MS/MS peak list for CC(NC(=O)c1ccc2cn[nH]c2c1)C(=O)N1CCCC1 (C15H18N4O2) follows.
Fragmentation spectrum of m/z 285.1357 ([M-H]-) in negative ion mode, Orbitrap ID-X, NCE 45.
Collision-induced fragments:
41.9981 | 12 CNO-
91.0296 | 4
116.0375 | 12 C7H4N2-
117.0453 | 50 C7H5N2-
132.0323 | 2
142.0406 | 6 C8H4N3-
142.0656 | 2
143.0609 | 18
144.0322 | 5 C8H4N2O-
155.0482 | 9 C9H5N3-
160.0509 | 5 C8H6N3O-
170.0717 | 14 C10H8N3-
171.0432 | 7 C9H5N3O-
172.0512 | 3 C9H6N3O-
186.0666 | 100 C10H8N3O-
199.0379 | 11 C10H5N3O2-
212.0457 | 3 C11H6N3O2-
214.0615 | 72 C11H8N3O2-
285.1353 | 16 C15H17N4O2-
